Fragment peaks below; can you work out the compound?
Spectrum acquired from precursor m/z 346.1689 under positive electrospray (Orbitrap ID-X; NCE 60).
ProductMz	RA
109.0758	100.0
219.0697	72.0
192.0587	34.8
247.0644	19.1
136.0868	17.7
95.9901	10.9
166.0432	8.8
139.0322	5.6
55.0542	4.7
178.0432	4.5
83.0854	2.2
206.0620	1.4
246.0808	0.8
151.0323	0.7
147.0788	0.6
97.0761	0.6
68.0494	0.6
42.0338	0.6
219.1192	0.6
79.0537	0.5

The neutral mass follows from [M+H]+ as 346.1689 - 1.0073 = 345.1616 Da.
5 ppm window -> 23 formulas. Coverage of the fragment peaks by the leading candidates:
C15H25FN3O3P -0.4 ppm, 96%
C16H25ClFN3O2 -0.9 ppm, 96%
C14H21F2N5O3 +1.1 ppm, 94%
C17H23N5OS -2.1 ppm, 100%
m/z 95.9901 -> C4H2NS+ (from C17H23N5OS); no match within C15H25FN3O3P.
In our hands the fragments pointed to C17H23N5OS: -2.1 ppm, RDBE 9.
Observed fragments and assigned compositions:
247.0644 C11H11N4OS+, loss of C6H13N
219.0697 C10H11N4S+, loss of C7H13NO
192.0587 C9H10N3S+, loss of C8H14N2O
166.0432 C7H8N3S+, loss of C10H16N2O
95.9901 C4H2NS+, loss of C13H22N4O
Putative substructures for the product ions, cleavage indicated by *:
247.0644 *C(=O)CSc1cc(-n2nc(C)cc2C)ncn1
219.0697 *CSc1cc(-n2nc(C)cc2C)ncn1
Note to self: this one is Cc1cc(C)n(-c2cc(SCC(=O)NC3CCCCC3)ncn2)n1, C17H23N5OS.
